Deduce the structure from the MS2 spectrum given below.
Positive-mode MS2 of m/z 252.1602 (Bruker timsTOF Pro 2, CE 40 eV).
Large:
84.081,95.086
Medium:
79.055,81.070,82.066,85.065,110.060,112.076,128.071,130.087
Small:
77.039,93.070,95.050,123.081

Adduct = [M+H]+
Formula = C14H21NO3
Smiles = C(C(=O)N1CCC(C)(C(=O)O)C1)C1=CCCCC1
